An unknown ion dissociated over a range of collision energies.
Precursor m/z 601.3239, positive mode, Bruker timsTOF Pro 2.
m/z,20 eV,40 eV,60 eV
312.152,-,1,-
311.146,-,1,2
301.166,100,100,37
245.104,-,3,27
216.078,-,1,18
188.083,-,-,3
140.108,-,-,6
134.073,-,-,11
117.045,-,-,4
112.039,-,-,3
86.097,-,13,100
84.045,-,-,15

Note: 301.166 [C16H21N4O2+] is the top peak at low CE, replaced by 86.097 [C5H12N+] once the energy is high.
1. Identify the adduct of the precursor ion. [2M+H]+
2. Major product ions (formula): 301.166 C16H21N4O2+, 245.104 C12H13N4O2+, 216.078 C11H10N3O2+, 134.073 C7H8N3+, 86.097 C5H12N+, 84.045 C4H6NO+
3. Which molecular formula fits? C16H20N4O2
4. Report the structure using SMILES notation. c1c(C#N)cncc1CNC(=O)C1CC(=O)N(CC(C)C)C1
5. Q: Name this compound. N-[(5-cyanopyridin-3-yl)methyl]-1-(2-methylpropyl)-5-oxopyrrolidine-3-carboxamide
